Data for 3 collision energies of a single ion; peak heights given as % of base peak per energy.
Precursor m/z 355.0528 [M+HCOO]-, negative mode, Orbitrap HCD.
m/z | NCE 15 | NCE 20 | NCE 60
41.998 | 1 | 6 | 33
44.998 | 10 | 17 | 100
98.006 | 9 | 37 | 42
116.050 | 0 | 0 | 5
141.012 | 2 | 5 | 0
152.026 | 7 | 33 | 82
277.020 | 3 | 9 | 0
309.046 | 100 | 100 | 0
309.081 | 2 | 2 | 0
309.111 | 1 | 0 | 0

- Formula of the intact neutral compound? C14H15ClN2O2S
- Translate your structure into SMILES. c1ccc(C(CNC(=O)Nc2cccs2)OC)c(Cl)c1
